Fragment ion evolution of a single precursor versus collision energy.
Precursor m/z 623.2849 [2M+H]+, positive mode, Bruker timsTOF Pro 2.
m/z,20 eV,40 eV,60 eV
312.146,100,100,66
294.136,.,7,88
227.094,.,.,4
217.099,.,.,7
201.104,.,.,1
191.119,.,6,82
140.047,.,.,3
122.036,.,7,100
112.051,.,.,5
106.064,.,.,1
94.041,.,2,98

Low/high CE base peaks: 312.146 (C16H18N5O2+) / 122.036 (C5H4N3O+).
1. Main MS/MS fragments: 312.146 C16H18N5O2+; 294.136 C16H16N5O+; 191.119 C11H15N2O+; 122.036 C5H4N3O+; 94.041 C4H4N3+
2. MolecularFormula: C16H17N5O2
3. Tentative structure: Cc1cc(NC(=O)c2nccnc2N)ccc1N1CCCC1=O
4. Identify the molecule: 3-amino-N-[3-methyl-4-(2-oxopyrrolidin-1-yl)phenyl]pyrazine-2-carboxamide
